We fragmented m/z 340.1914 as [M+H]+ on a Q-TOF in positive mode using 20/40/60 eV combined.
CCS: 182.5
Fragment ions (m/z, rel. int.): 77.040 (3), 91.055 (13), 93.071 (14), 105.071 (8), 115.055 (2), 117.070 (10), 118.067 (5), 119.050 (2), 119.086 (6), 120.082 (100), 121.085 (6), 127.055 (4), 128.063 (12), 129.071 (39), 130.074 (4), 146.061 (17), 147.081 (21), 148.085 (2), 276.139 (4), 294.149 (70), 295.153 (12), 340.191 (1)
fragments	294.149 C19H20NO2+; 129.071 C10H9+; 120.082 C8H10N+
formula	C21H25NO3
groups	amide, alcohol, benzene ring
smiles	CCOCc1ccccc1CNC(=O)C1(O)CCc2ccccc2C1
name	N-{[2-(ethoxymethyl)phenyl]methyl}-2-hydroxy-1,2,3,4-tetrahydronaphthalene-2-carboxamide
